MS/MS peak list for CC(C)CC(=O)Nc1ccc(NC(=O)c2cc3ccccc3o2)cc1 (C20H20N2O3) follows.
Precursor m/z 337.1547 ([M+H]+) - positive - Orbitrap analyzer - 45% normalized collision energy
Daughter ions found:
|Ion m/z|rel_int|
|---|---|
|57.0696|25|
|85.0644|5|
|91.0539|7|
|107.0600|100|
|119.0488|17|
|135.0549|8|
|145.0281|65|
|178.1115|3|
|235.0864|4|
|253.0975|42|
|319.1446|3|
|337.1551|11|
